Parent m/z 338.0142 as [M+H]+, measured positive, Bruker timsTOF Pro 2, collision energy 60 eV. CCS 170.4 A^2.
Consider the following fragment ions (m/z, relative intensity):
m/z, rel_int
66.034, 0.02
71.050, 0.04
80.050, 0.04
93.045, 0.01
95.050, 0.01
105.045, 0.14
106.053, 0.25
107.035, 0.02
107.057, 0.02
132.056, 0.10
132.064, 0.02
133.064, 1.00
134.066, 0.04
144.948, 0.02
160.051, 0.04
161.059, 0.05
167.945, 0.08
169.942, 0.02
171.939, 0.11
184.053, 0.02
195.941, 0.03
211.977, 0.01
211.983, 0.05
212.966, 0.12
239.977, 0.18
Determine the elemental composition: C13H12BrN3O3
Inferred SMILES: O=C(Nc1cc(-c2ccc(Br)o2)ncn1)C1CCCO1
